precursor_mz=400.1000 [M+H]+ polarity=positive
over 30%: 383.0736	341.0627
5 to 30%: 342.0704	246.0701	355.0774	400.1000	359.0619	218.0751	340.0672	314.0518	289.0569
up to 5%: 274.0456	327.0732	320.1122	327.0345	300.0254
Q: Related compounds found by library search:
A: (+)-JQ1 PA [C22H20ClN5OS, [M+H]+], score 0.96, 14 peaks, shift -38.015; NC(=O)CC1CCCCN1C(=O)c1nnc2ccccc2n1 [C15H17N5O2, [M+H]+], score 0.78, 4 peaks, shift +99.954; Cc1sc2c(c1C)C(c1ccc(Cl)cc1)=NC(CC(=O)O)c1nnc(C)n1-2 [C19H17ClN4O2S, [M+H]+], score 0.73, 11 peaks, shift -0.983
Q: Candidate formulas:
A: C14H21ClF2N3O4P (+0.2 ppm), C19H18ClN5OS (+1.7 ppm), C14H18N5O7P (-4.2 ppm); 89 CHNOPSFCl formulas within 5 ppm
Q: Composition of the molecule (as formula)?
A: C19H18ClN5OS
Q: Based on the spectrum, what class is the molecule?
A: Thienodiazepines
Q: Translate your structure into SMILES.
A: Cc1sc2c(c1C)C(c1ccc(Cl)cc1)=NC(CC(N)=O)c1nnc(C)n1-2
Q: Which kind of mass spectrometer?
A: Orbitrap ID-X
Q: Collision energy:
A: 30% (normalized)
